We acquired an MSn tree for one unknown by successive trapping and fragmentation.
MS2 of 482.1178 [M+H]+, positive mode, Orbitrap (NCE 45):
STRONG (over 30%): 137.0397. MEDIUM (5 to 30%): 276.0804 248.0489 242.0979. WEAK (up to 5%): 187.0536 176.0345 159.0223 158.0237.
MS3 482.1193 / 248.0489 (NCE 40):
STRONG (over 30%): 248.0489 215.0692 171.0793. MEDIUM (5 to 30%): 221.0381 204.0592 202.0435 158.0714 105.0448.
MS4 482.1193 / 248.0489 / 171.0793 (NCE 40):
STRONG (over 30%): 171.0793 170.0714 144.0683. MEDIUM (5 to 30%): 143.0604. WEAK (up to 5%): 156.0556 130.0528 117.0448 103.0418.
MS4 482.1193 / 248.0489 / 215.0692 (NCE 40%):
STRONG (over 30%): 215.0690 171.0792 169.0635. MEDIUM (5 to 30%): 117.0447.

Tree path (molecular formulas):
C24H21FN3O5S+, minus C13H11FO3 gives C11H10N3O2S+, minus HS gives C11H9N3O2+
Question: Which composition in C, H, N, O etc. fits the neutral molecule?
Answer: C24H20FN3O5S
Question: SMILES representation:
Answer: CCOC(=O)c1sc(N2C(=O)C(=O)C(=C(O)c3ccc(C)c(F)c3)C2c2cccnc2)nc1C
